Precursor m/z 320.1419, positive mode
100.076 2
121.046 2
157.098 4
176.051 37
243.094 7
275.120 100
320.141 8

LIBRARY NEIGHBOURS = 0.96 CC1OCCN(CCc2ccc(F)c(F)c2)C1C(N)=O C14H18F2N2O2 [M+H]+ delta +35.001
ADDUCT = [M+H]+
FORMULA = C16H18FN3O3
PRECURSOR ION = C16H19FN3O3+
RDBE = 9
SMILES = COC1CC(C(N)=O)N(Cc2ncc(-c3cccc(F)c3)o2)C1
INSTRUMENT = Bruker timsTOF Pro 2
COLLISION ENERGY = 20 eV
